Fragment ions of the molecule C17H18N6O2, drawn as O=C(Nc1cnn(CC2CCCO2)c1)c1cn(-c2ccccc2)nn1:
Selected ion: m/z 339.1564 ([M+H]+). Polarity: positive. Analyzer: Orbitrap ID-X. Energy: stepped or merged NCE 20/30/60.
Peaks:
43.018:691[C2H3O+] 67.054:588[C5H7+] 71.049:440[C4H7O+] 85.065:505[C5H9O+] 166.097:396[C8H12N3O+] 241.109:462 311.151:377 339.156:999[C17H19N6O2+]
